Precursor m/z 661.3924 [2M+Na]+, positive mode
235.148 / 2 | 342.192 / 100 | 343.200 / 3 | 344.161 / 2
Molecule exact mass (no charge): 319.2008. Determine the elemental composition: C16H25N5O2. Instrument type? Bruker timsTOF Pro 2. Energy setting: 40 eV. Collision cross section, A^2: 251.5.
